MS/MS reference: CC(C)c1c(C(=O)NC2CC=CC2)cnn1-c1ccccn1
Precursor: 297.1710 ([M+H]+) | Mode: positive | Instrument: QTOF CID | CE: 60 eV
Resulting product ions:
78.034 (100%) C5H4N+
91.055 (9%)
92.050 (7%) C6H6N+
105.045 (8%) C6H5N2+
117.058 (25%)
119.062 (7%) C7H7N2+
145.076 (10%)
146.075 (14%)
170.073 (16%) C10H8N3+
172.088 (8%) C10H10N3+
198.067 (8%) C11H8N3O+
Collision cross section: 174.3
